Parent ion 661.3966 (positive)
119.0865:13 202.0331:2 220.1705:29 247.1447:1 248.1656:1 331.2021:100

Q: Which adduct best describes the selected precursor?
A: [2M+H]+
Q: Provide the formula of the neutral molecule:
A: C19H26N2O3
Q: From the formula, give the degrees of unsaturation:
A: 8
Q: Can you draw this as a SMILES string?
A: C(C1CCCO1)N(CCc1ccc(C)cc1)C(=O)C1CCC(=O)N1
Q: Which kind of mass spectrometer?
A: Bruker timsTOF Pro 2
Q: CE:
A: 20/40/60 eV combined
Q: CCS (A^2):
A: 253.4
